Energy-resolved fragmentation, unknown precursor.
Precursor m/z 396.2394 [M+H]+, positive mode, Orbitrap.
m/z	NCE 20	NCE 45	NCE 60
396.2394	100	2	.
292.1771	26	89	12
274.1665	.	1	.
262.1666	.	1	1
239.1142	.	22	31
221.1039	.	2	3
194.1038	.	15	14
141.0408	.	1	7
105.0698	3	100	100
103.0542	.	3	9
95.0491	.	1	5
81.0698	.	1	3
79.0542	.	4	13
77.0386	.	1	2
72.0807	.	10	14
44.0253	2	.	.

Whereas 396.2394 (C22H30N5O2+) is the most intense fragment under gentle conditions, 105.0698 (C8H9+) prevails under harsh ones.
{"formula": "C22H29N5O2", "smiles": "O=C(c1nnc(N2CCC3(CCOC3)C2)n1CCc1ccccc1)N1CCCC1"}
